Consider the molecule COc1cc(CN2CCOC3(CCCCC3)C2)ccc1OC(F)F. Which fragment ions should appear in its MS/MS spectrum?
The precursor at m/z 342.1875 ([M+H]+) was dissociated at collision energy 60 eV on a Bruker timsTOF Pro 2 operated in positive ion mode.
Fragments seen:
Less abundant (5-30%): 94.0417, 122.0366 | Abundant (30-100%): 137.0601
